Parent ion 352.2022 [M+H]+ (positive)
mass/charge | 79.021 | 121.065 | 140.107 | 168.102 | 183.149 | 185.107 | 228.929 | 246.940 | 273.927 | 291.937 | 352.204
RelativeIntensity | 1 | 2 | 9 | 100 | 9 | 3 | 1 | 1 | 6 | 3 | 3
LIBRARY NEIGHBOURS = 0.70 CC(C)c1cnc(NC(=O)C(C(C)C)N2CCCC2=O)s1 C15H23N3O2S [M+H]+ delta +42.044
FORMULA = C21H25N3O2
SMILES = O=C(CN1CCCCCCC1=O)NC(c1ccccc1)c1ccccn1
NAME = 2-(2-oxoazocan-1-yl)-N-[phenyl(pyridin-2-yl)methyl]acetamide
INSTRUMENT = Orbitrap ID-X
COLLISION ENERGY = 20% (normalized)
